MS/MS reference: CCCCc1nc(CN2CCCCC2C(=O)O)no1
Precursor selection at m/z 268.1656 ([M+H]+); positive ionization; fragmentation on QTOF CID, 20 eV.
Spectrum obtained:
Minor (≤ 5 %): 140.118
Intermediate (5–30 %): 114.092 / 222.161 / 268.166
Dominant (> 30 %): 142.087
